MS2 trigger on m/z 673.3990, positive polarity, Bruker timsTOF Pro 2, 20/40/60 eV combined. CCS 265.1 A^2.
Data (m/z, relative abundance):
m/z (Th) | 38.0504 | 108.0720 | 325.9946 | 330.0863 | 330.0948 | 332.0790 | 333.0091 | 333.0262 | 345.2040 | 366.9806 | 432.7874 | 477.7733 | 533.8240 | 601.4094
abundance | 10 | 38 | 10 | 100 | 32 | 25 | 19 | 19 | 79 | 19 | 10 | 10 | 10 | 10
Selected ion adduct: [2M+H]+. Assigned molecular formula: C20H24N4O. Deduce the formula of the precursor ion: C40H49N8O2+.
